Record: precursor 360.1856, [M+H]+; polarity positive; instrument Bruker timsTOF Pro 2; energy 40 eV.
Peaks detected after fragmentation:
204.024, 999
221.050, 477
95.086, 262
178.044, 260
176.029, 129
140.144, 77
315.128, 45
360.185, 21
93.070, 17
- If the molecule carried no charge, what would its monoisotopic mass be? 359.1780
- Candidate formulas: C18H25N5OS (+1.0 ppm), C10H24ClF2N9O (+6.4 ppm), C13H23ClFN9 (+9.5 ppm); 48 CHNOPSFCl formulas within 10 ppm
- MolecularFormula: C18H25N5OS
- Calculate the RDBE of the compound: 9
- What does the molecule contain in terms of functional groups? amide; tertiary amine; thiazole; pyrimidine
- Write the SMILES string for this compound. Cc1nc(-c2ncccn2)sc1C(=O)NC1CCC(CN(C)C)CC1
